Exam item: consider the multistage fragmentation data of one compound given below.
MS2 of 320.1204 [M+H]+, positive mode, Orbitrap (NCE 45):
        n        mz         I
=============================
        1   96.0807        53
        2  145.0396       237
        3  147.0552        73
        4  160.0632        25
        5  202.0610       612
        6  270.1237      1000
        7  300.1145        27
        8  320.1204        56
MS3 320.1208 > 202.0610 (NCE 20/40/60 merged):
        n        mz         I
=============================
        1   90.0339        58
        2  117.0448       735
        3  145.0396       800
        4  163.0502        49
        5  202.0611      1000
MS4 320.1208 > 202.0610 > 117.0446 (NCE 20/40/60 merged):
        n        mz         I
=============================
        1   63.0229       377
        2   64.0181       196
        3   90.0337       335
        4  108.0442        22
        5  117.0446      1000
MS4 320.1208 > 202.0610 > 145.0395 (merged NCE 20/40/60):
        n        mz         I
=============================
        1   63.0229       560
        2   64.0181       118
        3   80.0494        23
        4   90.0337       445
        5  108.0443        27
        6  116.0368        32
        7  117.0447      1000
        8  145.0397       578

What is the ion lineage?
C16H16F2N3O2+ -(C6H8F2)-> C10H8N3O2+ -(C3H3NO2)-> C7H5N2+
C16H16F2N3O2+ -(C6H8F2)-> C10H8N3O2+ -(C2H3NO)-> C8H5N2O+
Question: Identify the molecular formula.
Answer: C16H15F2N3O2
Question: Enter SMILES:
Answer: O=C(c1cc2ccncc2c(=O)[nH]1)N1CCC2(CC1)CC2(F)F
Question: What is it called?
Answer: 3-{1,1-difluoro-6-azaspiro[2.5]octane-6-carbonyl}-2,7-naphthyridin-1-ol
